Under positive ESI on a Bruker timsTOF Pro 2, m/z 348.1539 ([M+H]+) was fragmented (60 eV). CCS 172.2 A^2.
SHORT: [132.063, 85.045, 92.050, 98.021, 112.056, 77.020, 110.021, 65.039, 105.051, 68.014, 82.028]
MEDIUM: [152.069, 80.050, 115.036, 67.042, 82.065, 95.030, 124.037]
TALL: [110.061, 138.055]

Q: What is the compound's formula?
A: C15H20F3N3O3
Q: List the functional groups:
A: amide; piperidine; trifluoromethyl
Q: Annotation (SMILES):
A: CCCc1nc(C(=O)N2CC(NC(C)=O)CCC2C(F)(F)F)co1
